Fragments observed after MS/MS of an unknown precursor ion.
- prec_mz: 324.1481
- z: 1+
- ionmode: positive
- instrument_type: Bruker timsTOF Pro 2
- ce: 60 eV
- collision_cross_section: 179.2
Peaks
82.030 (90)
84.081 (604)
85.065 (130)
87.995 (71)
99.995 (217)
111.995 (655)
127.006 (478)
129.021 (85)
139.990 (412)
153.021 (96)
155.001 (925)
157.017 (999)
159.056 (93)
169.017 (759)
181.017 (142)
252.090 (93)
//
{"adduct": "[M+H]+", "formula": "C16H22ClN3O2", "rdbe": "7", "smiles": "O=C(c1cnc(NCC2CCCO2)c(Cl)c1)N1CCCCC1"}
